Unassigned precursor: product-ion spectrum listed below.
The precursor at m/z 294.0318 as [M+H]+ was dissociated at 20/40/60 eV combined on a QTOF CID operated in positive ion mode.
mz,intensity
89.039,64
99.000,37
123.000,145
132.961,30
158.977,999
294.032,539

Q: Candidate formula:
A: C12H9Cl2N5
Q: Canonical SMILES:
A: Nc1ncnc2c1ncn2Cc1cc(Cl)ccc1Cl
